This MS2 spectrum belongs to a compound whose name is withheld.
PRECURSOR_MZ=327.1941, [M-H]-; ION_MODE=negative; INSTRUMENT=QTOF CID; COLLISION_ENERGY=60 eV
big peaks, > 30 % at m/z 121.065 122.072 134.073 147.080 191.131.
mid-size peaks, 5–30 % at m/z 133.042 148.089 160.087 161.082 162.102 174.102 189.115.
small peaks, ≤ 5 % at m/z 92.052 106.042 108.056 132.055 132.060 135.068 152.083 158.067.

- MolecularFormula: C17H24N6O
- Predicted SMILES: CCc1nn(C)cc1C(=O)N1CCCC(c2n[nH]c(C3CC3)n2)C1
